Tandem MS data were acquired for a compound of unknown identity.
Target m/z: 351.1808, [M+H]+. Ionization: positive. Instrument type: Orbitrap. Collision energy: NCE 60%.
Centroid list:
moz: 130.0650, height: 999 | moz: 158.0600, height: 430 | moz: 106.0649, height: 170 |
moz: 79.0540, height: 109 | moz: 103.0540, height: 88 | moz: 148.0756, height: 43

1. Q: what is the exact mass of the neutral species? 350.1743
2. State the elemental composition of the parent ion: C20H23N4O2+
3. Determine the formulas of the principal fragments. 158.0600 C10H8NO+; 148.0756 C9H10NO+; 130.0650 C9H8N+
4. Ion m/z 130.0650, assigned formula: C9H8N+
5. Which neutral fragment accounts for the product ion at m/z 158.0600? C10H15N3O
6. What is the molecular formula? C20H22N4O2
7. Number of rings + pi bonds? 12
8. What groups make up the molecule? amide; aniline nitrogen; pyridine; morpholine
9. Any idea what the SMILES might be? Cc1cc2ccc(C(=O)NCc3cccc(N4CCOCC4)n3)cn2c1
